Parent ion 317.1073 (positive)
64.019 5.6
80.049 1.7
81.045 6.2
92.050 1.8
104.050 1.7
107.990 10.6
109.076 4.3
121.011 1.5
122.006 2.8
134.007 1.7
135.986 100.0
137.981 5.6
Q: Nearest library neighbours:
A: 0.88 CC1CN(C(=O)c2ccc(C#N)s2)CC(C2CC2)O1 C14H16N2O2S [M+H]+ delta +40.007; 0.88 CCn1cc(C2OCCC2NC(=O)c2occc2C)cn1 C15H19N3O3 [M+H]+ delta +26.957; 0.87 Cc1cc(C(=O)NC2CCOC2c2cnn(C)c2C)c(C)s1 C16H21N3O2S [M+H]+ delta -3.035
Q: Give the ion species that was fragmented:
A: [M+H]+
Q: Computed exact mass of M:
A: 316.0994
Q: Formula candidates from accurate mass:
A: C12H17FN4O3S (-1.6 ppm), C15H16N4O2S (+2.0 ppm), C13H18FN2O4P (+3.8 ppm), C10H22FN2O4PS (-6.9 ppm), C15H13FN4O3 (+9.0 ppm); 61 CHNOPSFCl formulas within 10 ppm
Q: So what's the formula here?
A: C15H16N4O2S
Q: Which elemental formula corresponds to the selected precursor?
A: C15H17N4O2S+
Q: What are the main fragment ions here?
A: 135.986 C6H2NOS+, 107.990 C5H2NS+, 81.045 C4H5N2+
Q: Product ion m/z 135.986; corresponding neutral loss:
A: C9H15N3O
Q: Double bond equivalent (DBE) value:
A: 10
Q: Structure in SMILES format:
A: CCn1cc(C2OCCC2NC(=O)c2sccc2C#N)cn1
Q: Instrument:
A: Bruker timsTOF Pro 2
Q: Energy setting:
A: 60 eV
Q: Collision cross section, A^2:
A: 172.4
